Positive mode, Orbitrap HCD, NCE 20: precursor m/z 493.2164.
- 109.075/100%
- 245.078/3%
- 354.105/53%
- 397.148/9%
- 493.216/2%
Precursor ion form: [M+H]+. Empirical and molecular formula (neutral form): C23H27F3N6O3. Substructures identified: amide, methoxy, benzene ring, pyrazole, trifluoromethyl. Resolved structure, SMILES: COc1ccc(C2CC(C(F)(F)F)n3ncc(C(=O)N(C)Cc4cnn(C)c4C)c3N2)cc1OC.
